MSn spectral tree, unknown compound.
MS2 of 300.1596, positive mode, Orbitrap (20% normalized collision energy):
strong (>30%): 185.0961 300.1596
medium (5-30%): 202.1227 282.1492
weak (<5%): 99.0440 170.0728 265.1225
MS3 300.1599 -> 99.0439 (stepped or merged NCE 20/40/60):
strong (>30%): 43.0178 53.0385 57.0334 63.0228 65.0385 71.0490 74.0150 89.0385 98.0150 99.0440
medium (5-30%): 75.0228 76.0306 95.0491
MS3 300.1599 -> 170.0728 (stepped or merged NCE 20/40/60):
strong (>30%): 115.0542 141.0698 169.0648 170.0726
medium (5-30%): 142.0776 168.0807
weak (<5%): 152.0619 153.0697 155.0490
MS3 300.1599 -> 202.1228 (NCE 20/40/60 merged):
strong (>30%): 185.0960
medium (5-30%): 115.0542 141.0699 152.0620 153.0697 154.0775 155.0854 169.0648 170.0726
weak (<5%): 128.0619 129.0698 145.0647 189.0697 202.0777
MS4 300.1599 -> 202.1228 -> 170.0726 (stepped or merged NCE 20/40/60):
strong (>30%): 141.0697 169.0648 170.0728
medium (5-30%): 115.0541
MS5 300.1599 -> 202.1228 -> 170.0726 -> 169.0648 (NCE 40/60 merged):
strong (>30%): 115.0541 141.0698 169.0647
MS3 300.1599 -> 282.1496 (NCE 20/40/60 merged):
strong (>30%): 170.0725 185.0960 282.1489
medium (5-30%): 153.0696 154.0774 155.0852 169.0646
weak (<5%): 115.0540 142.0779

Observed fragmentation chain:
C18H22NO3+ -(C13H15NO)-> C5H7O2+
C18H22NO3+ -(C6H12NO2)-> C12H10O+
C18H22NO3+ -(C5H6O2)-> C13H16NO+ -(CH6N)-> C12H10O+ -(H)-> C12H9O+
C18H22NO3+ -(H2O)-> C18H20NO2+
ADDUCT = [M+H]+
FORMULA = C18H21NO3
SMILES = COc1ccc2ccccc2c1CCNC(=O)C1CC(O)C1
